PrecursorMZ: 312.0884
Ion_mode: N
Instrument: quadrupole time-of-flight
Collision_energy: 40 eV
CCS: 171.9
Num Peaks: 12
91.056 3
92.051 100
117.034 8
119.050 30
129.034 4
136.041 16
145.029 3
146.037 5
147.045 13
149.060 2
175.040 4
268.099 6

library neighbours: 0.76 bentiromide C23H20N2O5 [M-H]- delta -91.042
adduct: [M-H]-
neutral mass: 313.0950
candidate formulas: C12H18F3NO3S (-0.9 ppm), C17H15NO5 (+2.1 ppm), C15H20FNOS2 (-4.3 ppm); 50 CHNOPSFCl formulas within 10 ppm
formula: C17H15NO5
precursor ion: C17H14NO5-
neutral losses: CO2 (carbon dioxide) to 268.099
rdbe: 11
name: 2-[3-(1,3-dioxaindan-5-yl)propanamido]benzoic acid
smiles: O=C(CCc1ccc2c(c1)OCO2)Nc1ccccc1C(=O)O
